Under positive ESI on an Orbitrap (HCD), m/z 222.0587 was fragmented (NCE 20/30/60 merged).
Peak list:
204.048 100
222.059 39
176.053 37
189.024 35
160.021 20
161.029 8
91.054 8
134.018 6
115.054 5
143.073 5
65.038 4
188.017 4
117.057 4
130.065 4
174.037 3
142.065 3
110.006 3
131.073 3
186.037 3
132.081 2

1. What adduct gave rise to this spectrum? [M+H]+
2. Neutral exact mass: 221.0510
3. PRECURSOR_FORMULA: C11H12NO2S+
4. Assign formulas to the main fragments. 204.048 C11H10NOS+, 189.024 C10H7NOS+, 176.053 C10H10NS+, 161.029 C9H7NS+, 160.021 C9H6NS+
5. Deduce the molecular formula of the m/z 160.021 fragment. C9H6NS+
6. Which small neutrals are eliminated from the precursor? H2O (water) to 204.048; CH2O2 (formic acid (or H2O + CO)) to 176.053
7. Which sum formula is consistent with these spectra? C11H11NO2S
8. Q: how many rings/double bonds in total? 7
9. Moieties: carboxylic acid, thiophene
10. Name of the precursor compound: 3-(2,5-dimethyl-1H-pyrrol-1-yl)thiophene-2-carboxylic acid
11. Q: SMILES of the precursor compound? Cc1ccc(C)n1-c1ccsc1C(=O)O
